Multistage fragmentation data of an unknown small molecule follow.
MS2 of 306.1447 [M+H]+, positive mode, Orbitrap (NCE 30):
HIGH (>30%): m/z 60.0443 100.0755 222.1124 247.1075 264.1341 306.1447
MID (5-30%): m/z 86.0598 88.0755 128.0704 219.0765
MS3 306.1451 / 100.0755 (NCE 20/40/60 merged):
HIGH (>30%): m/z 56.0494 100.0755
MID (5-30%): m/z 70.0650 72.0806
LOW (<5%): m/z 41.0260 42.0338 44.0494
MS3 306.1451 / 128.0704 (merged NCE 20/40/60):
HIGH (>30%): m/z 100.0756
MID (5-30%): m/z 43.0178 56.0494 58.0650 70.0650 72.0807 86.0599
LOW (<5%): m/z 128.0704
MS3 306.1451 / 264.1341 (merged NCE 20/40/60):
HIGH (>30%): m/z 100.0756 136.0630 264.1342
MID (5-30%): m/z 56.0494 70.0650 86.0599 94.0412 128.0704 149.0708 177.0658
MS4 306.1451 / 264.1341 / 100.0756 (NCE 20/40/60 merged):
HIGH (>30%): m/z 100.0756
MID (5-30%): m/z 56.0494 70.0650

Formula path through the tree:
C15H20N3O4+, minus C10H10N2O3 gives C5H10NO+
C15H20N3O4+, minus C9H10N2O2 gives C6H10NO2+
C15H20N3O4+, minus C2H2O gives C13H18N3O3+, minus C8H8N2O2 gives C5H10NO+
1. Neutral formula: C15H19N3O4
2. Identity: N'-{4-[2-(4-morpholinyl)-2-oxoethoxy]benzylidene}acetohydrazide
3. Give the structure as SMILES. CC(=O)NN=Cc1ccc(OCC(=O)N2CCOCC2)cc1
